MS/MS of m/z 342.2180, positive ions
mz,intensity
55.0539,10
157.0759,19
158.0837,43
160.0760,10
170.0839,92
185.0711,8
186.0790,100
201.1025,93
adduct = [M+H]+
formula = C20H27N3O2
fragments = 201.1025 C12H13N2O+; 186.0790 C11H10N2O+; 170.0839 C11H10N2+; 158.0837 C10H10N2+; 157.0759 C10H9N2+
smiles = COc1ccc(C(NC(=O)C2CCCCCC2)c2nccn2C)cc1
instrument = Orbitrap ID-X
collision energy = NCE 60%
